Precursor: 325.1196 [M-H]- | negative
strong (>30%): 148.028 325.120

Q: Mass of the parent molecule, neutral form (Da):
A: 326.1267
Q: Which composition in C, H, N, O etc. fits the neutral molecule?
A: C18H18N2O4
Q: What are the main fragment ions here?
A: 148.028 C7H4N2O2-
Q: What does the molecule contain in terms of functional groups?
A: methoxy, aniline nitrogen, benzene ring
Q: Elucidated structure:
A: COc1cc(CNc2ccc3oc(=O)[nH]c3c2)c2c(c1)CC(C)O2
Q: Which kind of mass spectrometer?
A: Bruker timsTOF Pro 2
Q: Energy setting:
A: stepped 20/40/60 eV
Q: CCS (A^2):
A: 182.3
